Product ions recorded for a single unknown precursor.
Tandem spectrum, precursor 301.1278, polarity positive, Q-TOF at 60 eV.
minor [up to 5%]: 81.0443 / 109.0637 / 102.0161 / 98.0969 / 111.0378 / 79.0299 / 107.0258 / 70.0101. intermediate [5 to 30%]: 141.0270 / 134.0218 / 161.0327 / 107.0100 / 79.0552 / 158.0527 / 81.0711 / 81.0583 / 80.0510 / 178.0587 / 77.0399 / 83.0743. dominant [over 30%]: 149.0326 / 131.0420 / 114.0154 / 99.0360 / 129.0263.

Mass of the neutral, [M+H-CH3OH]+ basis: 301.1278 + 31.0189 = 332.1467 Da
Searched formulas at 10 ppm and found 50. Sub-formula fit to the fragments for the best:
C15H23F2N2O2P +0.7 ppm, 91%
C10H21N8O3P -2.1 ppm, 92%
C14H19F3N4O2 +2.2 ppm, 100%
The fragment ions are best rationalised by C14H19F3N4O2 (delta +2.2 ppm, RDBE 6).
With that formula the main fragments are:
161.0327 C6H4F3N2+, loss of C7H12N2O
158.0527 C6H6F2N3+, loss of C7H10FNO
149.0326 C5H4F3N2+, loss of C8H12N2O
131.0420 C5H5F2N2+, loss of C8H11FN2O
129.0263 C5H3F2N2+, loss of C8H13FN2O
114.0154 C5H2F2N+, loss of C8H14FN3O
81.0711 C6H9+, loss of C7H7F3N4O
Formula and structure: C14H19F3N4O2; COC(C)(CNC(=O)NCc1nccc(C(F)(F)F)n1)C1CC1
Isomers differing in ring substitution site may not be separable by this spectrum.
